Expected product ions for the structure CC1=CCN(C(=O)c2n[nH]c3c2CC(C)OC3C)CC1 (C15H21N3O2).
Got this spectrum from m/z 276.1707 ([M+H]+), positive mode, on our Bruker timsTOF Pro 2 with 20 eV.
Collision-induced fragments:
strong (>30%): 179.0826 [C9H11N2O2+] 208.1092 [C10H14N3O2+]
medium (5-30%): 196.1091 [C9H14N3O2+] 276.1710 [C15H22N3O2+]
weak (<5%): 81.0704 [C6H9+] 197.0931
CCS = 165.9
